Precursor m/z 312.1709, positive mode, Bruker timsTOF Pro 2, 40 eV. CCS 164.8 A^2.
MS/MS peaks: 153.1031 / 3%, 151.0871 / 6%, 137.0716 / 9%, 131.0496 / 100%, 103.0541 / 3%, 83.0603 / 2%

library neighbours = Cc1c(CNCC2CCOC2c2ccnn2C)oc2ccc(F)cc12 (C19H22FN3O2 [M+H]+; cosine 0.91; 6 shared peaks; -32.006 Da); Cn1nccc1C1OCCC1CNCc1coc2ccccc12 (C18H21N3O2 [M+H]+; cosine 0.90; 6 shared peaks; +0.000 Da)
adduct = [M+H]+
candidate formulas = C18H21N3O2 (+0.8 ppm), C10H25N5O4S (+2.9 ppm), C8H22FN9OS (-5.1 ppm), C11H26FN5S2 (+7.3 ppm); 25 CHNOPSFCl formulas within 10 ppm
formula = C18H21N3O2
smiles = Cn1nccc1C1OCCC1CNCc1cc2ccccc2o1
